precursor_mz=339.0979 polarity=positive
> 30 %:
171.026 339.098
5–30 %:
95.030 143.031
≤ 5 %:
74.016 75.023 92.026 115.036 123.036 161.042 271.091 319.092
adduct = [M+H]+
formula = C16H16F2N2O2S
precursor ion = C16H17F2N2O2S+
fragments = 143.031 C7H5F2O+; 115.036 C6H5F2+; 75.023 C6H3+
smiles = O=C(c1cccc(OC(F)F)c1)N1CCC(c2nccs2)CC1
instrument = Bruker timsTOF Pro 2
collision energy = stepped 20/40/60 eV
ccs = 172.7
